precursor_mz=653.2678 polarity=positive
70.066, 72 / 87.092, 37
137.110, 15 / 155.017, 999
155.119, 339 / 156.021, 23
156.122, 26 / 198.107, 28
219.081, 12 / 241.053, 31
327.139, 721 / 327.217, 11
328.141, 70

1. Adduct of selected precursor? [2M+H]+
2. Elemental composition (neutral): C15H22N2O4S
3. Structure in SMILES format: c1(S(=O)(=O)CC(C)C(=O)N2CCC(N)C2)ccc(OC)cc1
4. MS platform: Bruker timsTOF Pro 2
5. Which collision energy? 60 eV
6. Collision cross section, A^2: 252.9
